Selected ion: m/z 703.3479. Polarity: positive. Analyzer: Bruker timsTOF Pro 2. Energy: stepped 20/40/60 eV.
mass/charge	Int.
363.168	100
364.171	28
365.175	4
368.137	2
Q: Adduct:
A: [2M+Na]+
Q: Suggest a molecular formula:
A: C20H24N2O3
Q: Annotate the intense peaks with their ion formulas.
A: 363.168 C20H24N2NaO3+
